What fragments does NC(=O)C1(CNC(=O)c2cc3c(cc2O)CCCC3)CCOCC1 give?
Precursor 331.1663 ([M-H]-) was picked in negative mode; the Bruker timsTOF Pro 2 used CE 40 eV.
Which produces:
202.0873; 100 [C12H12NO2-] | 331.1662; 74 [C18H23N2O4-] | 313.1555; 61 [C18H21N2O3-] | 128.0715; 45 [C6H10NO2-] | 190.0870; 23 [C11H12NO2-] | 172.0763; 22 [C11H10NO-] | 147.0813; 20 [C10H11O-] | 110.0612; 15 [C6H8NO-] | 126.0561; 13 [C6H8NO2-] | 286.1451; 9 [C17H20NO3-] | 98.0610; 7 [C5H8NO-] | 288.1594; 6 [C17H22NO3-] | 256.1351; 5 [C16H18NO2-] | 175.0760; 5 [C11H11O2-] | 158.0825; 3 | 191.0712; 2 | 204.1029; 2 [C12H14NO2-] | 108.0451; 2 [C6H6NO-]
